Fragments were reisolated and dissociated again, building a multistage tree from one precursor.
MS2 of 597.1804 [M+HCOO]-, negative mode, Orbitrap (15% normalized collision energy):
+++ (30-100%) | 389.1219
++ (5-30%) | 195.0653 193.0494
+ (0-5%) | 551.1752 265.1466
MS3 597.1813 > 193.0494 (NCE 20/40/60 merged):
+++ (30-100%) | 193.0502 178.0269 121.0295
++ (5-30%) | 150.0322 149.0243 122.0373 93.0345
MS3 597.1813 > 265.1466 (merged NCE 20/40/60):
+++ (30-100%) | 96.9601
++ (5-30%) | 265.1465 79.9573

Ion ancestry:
C27H33O15- -(C17H24O11)-> C10H9O4-
Question: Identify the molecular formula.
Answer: C26H32O13
Question: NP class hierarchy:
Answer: Shikimates and Phenylpropanoids; Lignans
Question: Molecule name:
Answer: Prinsepiol-4-O-Beta-D-Glucopyranoside
Question: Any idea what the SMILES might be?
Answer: COc1cc(C2OCC3(O)C(c4ccc(OC5OC(CO)C(O)C(O)C5O)c(OC)c4)OCC23O)ccc1O
Question: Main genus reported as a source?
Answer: Valeriana
